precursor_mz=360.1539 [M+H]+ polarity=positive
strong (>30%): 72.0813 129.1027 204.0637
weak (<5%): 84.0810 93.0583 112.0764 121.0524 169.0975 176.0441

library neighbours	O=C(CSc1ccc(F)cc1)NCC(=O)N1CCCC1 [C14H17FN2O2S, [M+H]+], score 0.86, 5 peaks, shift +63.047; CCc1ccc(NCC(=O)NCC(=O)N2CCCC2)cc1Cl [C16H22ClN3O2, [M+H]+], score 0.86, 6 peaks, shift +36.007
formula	C16H20F3N3O3
smiles	N1(C(=O)CNC(=O)CNc2cccc(OCC(F)(F)F)c2)CCCC1
name	N-[2-oxo-2-(pyrrolidin-1-yl)ethyl]-2-{[3-(2,2,2-trifluoroethoxy)phenyl]amino}acetamide
instrument	Bruker timsTOF Pro 2
collision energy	40 eV
ccs	177.6
